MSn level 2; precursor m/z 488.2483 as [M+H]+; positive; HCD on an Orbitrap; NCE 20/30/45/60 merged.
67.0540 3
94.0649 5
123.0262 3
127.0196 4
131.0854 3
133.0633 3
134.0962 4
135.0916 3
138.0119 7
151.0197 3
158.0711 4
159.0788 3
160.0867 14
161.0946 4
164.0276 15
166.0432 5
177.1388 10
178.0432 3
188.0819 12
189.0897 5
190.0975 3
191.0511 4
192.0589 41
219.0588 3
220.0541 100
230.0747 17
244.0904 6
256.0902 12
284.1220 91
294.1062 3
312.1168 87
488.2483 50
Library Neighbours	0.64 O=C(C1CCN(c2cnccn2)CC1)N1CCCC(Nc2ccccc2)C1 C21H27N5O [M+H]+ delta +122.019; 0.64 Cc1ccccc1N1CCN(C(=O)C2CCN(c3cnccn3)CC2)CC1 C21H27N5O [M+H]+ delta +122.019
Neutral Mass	487.2406
Candidate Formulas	C24H36ClF2N3O3 (-0.6 ppm), C28H33N5OS (+0.9 ppm), C23H37NO10 (-1.5 ppm); 79 CHNOPSFCl formulas within 5 ppm
Formula	C28H33N5OS
Fragments	312.1168 C17H18N3OS+; 284.1220 C16H18N3S+; 220.0541 C10H10N3OS+
Rdbe	15
Smiles	c1cc(C)ccc1Sc1nccnc1N1CCCC(C(=O)N2CCN(c3cccc(C)c3)CC2)C1
Name	2-{3-[4-(3-METHYLPHENYL)PIPERAZINE-1-CARBONYL]PIPERIDIN-1-YL}-3-[(4-METHYLPHENYL)SULFANYL]PYRAZINE
